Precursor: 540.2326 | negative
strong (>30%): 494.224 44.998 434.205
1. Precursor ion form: [M+HCOO]-
2. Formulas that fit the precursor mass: C25H32F3N3O4 (-0.2 ppm), C22H32F2N7O2P (+4.2 ppm), C17H31F2N9O6 (-4.3 ppm); 108 CHNOPSFCl formulas within 5 ppm
3. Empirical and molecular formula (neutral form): C25H32F3N3O4
4. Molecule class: Indolecarboxylic acids and derivatives
5. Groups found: amide; alcohol; secondary amine; aniline nitrogen; benzene ring; trifluoromethyl
6. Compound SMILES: CC(Cc1cc2c(c(C(N)=O)c1)N(CCCO)CC2)NCCOc1ccccc1OCC(F)(F)F
7. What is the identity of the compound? Silodosin
8. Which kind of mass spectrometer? Orbitrap ID-X, MSn scans merged into one pseudo-MS2
9. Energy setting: NCE 15/20/40/60 merged
